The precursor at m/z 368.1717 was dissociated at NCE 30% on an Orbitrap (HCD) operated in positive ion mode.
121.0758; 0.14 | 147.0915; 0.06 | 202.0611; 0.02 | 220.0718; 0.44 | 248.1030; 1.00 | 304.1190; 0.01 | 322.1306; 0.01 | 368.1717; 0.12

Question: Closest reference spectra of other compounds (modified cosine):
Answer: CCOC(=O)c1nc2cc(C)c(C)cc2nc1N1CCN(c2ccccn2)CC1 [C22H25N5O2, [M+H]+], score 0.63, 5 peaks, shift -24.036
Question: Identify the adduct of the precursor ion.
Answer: [M+H]+
Question: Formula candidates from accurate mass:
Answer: C19H21N5O3 (0.0 ppm), C19H29NO2S2 (+1.2 ppm), C14H30ClN5S2 (+3.6 ppm); 27 CHNOPSFCl formulas within 5 ppm
Question: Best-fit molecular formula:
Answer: C19H21N5O3
Question: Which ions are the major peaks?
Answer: 248.1030 C12H14N3O3+; 220.0718 C10H10N3O3+; 121.0758 C7H9N2+
Question: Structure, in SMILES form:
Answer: c1(C(=O)OCC)c(C)oc2ncnc(N3CCN(c4ccccn4)CC3)c12
Question: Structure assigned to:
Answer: ETHYL 6-METHYL-4-[4-(PYRIDIN-2-YL)PIPERAZIN-1-YL]FURO[2,3-D]PYRIMIDINE-5-CARBOXYLATE
